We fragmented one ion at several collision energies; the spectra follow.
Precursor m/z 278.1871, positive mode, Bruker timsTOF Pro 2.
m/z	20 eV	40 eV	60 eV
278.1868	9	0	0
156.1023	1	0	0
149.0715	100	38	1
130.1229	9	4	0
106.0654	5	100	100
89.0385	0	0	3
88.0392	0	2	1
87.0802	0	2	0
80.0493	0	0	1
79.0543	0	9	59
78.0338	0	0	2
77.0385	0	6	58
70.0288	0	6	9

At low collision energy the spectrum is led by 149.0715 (C8H9N2O+); at high energy, 106.0654 (C7H8N+) takes over.
ADDUCT	[M+H]+
FORMULA	C15H23N3O2
SMILES	n1c(C)cccc1CNC(=O)N1CCOC(C)(CC)C1
